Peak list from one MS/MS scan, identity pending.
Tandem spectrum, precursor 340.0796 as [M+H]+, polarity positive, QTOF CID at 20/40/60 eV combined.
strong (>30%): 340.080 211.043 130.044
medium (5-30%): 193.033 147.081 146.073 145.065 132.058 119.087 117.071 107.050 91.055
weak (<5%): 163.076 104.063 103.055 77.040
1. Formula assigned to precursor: C14H18N3O3S2+
2. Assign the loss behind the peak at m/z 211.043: C4H7N3S
3. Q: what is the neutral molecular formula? C14H17N3O3S2
4. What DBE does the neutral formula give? 8
5. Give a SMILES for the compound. CCc1nnc(NS(=O)(=O)c2cccc3c2OC(C)(C)C3)s1
